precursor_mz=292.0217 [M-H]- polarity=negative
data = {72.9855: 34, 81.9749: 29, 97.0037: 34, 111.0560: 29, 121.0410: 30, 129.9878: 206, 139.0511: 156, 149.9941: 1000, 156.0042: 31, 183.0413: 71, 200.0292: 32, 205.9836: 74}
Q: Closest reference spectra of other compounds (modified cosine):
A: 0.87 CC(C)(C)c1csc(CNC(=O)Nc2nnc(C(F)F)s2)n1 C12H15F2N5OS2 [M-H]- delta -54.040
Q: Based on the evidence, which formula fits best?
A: C9H9F2N3O4S
Q: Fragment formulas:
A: 205.9836 C5H2F2N3O2S-, 200.0292 C7H7FN3OS-, 156.0042 C5H3FN3S-, 149.9941 C3H2F2N3S-, 129.9878 C3HFN3S-
Q: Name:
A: (2R,5S)-5-{[5-(difluoromethyl)-1,3,4-thiadiazol-2-yl]carbamoyl}oxolane-2-carboxylic acid
Q: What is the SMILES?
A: O=C(O)C1CCC(C(=O)Nc2nnc(C(F)F)s2)O1
Q: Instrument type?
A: Bruker timsTOF Pro 2
Q: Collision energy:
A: 40 eV
Q: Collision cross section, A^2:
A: 166.4
